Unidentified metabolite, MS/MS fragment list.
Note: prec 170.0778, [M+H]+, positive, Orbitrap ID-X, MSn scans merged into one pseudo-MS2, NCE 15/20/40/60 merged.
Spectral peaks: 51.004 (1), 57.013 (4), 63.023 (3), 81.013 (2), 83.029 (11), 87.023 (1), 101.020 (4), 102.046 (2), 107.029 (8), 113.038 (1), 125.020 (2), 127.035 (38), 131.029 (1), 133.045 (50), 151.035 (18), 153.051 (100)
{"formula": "C9H9F2N", "smiles": "Fc1ccc(C2CC2N)cc1F"}
